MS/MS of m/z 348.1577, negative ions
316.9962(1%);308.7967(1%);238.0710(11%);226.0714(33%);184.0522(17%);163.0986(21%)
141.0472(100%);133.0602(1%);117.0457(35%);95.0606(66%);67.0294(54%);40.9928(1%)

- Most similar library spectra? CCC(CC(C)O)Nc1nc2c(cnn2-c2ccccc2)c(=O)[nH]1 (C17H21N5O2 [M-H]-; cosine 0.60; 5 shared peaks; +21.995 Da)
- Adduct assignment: [M-H]-
- Candidate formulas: C18H19N7O (-0.4 ppm), C16H24N5O2P (-5.1 ppm), C22H23NO3 (-8.1 ppm); 46 CHNOPSFCl formulas within 10 ppm
- Formula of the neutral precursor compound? C18H19N7O
- Structure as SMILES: CC(CNc1nc2c(cnn2-c2ccccc2)c(=O)[nH]1)Cn1ccnc1
- Name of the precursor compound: 6-{[3-(1H-imidazol-1-yl)-2-methylpropyl]amino}-1-phenyl-1H,4H,5H-pyrazolo[3,4-d]pyrimidin-4-one
- Which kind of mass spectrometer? Bruker timsTOF Pro 2
- CE: 60 eV
- Collision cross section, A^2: 195.8
